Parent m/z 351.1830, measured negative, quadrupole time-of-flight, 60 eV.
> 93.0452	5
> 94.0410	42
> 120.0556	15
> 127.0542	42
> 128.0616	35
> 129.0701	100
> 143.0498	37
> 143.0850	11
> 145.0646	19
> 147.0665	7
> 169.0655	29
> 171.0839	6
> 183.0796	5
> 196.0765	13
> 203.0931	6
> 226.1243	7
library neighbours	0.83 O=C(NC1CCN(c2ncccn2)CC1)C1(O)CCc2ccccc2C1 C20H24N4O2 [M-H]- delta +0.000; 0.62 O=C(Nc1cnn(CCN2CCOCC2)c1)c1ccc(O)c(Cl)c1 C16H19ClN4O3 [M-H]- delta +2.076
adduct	[M-H]-
candidate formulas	C20H24N4O2 (+1.0 ppm), C17H30F2O3S (+5.4 ppm), C12H25FN6O5 (+9.2 ppm); 40 CHNOPSFCl formulas within 10 ppm
formula	C20H24N4O2
smiles	c1cccc2c1CC(O)(C(=O)NC1CCN(c3cccnn3)CC1)CC2
